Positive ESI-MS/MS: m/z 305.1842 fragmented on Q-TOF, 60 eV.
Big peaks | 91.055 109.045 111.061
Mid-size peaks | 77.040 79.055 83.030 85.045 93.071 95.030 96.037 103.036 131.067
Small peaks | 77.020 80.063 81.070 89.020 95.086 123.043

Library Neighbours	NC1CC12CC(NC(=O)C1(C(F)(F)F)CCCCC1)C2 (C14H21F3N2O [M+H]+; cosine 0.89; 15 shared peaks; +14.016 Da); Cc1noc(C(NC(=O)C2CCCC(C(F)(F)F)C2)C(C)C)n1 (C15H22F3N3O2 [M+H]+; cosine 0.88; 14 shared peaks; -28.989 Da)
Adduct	[M+H]+
Formula	C15H23F3N2O
Smiles	NC1CC2CC(C(=O)NCC3(C(F)(F)F)CCCC3)CC12
